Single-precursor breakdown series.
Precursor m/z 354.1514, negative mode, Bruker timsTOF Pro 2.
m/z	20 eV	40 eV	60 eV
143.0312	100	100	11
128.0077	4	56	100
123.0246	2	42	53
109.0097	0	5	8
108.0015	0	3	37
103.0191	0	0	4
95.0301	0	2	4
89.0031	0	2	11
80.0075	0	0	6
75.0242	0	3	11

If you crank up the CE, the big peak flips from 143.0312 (C7H5F2O-) to 128.0077 (C6H2F2O-).
{"adduct": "[M-H]-", "fragments": "143.0312 C7H5F2O-; 128.0077 C6H2F2O-; 108.0015 C6HFO-", "formula": "C18H23F2NO4", "smiles": "CCOC1CC(NC(=O)c2c(F)ccc(OC)c2F)C12CCOCC2", "name": "N-[(1R,3R)-3-ethoxy-7-oxaspiro[3.5]nonan-1-yl]-2,6-difluoro-3-methoxybenzamide"}
